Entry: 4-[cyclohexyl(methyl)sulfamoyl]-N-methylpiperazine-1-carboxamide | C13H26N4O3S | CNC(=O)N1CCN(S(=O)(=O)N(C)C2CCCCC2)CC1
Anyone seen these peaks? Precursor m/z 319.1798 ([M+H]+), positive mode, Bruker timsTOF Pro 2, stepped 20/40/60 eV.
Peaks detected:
**over 30%** 87.0930 [C4H11N2+],262.1590 [C11H24N3O2S+]
**5 to 30%** 149.0388,180.0810,114.1287 [C7H16N+],85.0772 [C4H9N2+],144.1140 [C6H14N3O+]
**up to 5%** 319.1801 [C13H27N4O3S+],83.0867 [C6H11+],237.1024 [C7H17N4O3S+]
